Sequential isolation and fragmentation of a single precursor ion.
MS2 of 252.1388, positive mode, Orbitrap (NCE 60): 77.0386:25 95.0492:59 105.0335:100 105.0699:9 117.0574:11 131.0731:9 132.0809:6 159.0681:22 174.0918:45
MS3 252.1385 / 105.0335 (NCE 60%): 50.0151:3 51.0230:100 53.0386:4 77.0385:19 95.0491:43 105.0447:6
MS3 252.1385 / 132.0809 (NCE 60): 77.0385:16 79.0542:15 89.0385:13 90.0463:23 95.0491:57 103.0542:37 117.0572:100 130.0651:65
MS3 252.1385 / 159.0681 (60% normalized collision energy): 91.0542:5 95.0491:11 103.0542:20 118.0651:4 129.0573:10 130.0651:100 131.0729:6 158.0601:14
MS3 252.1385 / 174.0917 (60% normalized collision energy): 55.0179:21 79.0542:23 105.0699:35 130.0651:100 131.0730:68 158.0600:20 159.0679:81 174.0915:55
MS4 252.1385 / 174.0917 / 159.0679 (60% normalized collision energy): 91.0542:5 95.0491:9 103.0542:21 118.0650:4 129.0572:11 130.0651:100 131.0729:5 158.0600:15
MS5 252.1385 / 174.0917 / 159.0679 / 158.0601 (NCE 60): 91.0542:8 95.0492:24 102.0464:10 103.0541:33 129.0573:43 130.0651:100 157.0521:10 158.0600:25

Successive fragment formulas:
C17H18NO+, minus C10H13N gives C7H5O+
C17H18NO+, minus C8H8O gives C9H10N+
C17H18NO+, minus C7H9 gives C10H9NO+
C17H18NO+, minus C6H6 gives C11H12NO+, minus CH3 gives C10H9NO+, minus H gives C10H8NO+
- Which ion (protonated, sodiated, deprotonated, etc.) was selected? [M+H]+
- Candidate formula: C17H17NO
- Candidate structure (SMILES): Cc1ccc(C)c(NC=CC(=O)c2ccccc2)c1
